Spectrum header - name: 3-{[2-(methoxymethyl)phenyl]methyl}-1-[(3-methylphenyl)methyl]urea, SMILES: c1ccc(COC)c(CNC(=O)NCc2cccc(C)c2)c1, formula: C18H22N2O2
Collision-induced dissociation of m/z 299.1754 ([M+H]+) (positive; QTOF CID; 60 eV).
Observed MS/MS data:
[(77.039 69),(79.054 27),(91.055 53),(93.070 68),(103.055 26),(105.071 100),(118.066 2),(120.081 39)]
CCS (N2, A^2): 168.1
